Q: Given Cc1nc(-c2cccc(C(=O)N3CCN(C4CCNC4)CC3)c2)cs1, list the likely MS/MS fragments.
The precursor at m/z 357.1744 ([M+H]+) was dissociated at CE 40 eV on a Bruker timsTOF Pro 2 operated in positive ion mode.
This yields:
major, >30%: 202.033 [C11H8NOS+] 174.038 [C10H8NS+]
moderate, 5-30%: 245.075 [C13H13N2OS+] 204.029
minor, <5%: 329.143 [C17H21N4OS+] 176.034
CCS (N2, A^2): 179.9
